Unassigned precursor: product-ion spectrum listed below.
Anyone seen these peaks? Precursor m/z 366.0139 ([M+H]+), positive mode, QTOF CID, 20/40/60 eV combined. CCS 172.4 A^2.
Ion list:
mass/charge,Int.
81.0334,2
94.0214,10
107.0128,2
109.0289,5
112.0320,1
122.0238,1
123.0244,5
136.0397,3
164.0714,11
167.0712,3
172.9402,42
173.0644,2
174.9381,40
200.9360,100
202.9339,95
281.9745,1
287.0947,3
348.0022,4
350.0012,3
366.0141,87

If [M+H]+ is correct, the neutral compound is 366.0139 - 1.0073 = 365.0066 Da.
The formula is C16H13BrFNO3 (+0.9 ppm, RDBE 10).
Candidate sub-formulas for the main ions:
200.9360 C7H3BrFO+, loss of C9H11NO2
172.9402 C6H3BrF+, loss of C10H11NO3
123.0244 C7H4FO+, loss of C9H10BrNO2
109.0289 C6H5O2+, loss of C10H9BrFNO
94.0214 C6H3F+, loss of C10H11BrNO3
Parts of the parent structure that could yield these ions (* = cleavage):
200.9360 *C(=O)c1cc(F)ccc1Br
172.9402 *c1cc(F)ccc1Br
123.0244 *C(=O)c1cc(F)ccc1*
94.0214 *c1ccc(F)cc1*
The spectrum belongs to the C16H13BrFNO3 compound O=C(Nc1ccc2c(c1)OCCCO2)c1cc(F)ccc1Br.
